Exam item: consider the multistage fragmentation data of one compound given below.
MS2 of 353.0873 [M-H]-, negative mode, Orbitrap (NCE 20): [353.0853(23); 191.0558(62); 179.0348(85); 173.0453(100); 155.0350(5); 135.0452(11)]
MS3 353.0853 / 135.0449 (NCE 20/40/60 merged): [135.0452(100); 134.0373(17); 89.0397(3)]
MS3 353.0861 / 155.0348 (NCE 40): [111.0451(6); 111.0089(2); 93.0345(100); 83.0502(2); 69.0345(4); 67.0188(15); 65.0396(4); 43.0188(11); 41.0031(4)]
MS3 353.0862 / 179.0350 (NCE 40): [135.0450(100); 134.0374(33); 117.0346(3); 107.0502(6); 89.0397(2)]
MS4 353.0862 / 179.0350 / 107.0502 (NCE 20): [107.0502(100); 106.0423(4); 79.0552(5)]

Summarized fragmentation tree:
C16H17O9-, minus C8H10O7 gives C8H7O2-
C16H17O9-, minus C9H10O5 gives C7H7O4-
C16H17O9-, minus C7H10O5 gives C9H7O4-, minus C2O3 gives C7H7O-
{"formula": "C16H18O9", "smiles": "O=C(C=Cc1ccc(O)c(O)c1)OC1C(O)CC(O)(C(=O)O)CC1O"}
